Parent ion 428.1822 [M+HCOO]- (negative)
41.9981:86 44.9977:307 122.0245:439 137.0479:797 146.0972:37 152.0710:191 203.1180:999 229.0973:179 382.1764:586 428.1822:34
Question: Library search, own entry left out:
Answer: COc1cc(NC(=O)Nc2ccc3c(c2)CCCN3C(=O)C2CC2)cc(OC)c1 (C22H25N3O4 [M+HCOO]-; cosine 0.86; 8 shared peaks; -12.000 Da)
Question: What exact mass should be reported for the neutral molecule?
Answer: 383.1845
Question: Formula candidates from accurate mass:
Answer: C9H25F4N9OS (+0.3 ppm), C21H25N3O4 (-1.3 ppm), C16H25F4N3O3 (+2.1 ppm), C21H31ClFNS (-2.6 ppm), C11H26ClF4N7O (+4.3 ppm); 34 CHNOPSFCl formulas within 5 ppm
Question: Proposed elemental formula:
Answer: C21H25N3O4
Question: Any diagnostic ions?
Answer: 41.9981 = cyanate
Question: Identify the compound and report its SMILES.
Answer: COc1ccc(NC(=O)NCC2CC(=O)N(c3ccc(C)cc3)C2)cc1OC
Question: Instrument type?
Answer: Orbitrap ID-X
Question: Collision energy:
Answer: merged NCE 15/20/60
